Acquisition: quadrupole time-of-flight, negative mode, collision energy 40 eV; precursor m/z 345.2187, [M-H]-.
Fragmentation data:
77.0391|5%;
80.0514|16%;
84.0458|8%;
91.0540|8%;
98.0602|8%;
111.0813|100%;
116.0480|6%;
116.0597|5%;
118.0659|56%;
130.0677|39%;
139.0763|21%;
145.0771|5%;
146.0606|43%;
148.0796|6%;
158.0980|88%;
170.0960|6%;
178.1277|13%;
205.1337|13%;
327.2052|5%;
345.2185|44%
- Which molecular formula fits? C20H30N2O3
- functional_groups: amide; alcohol; tertiary amine; benzene ring; pyrrolidine
- Predicted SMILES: O=C(NCC1CC(O)CN1Cc1ccccc1)C(O)C1CCCCC1
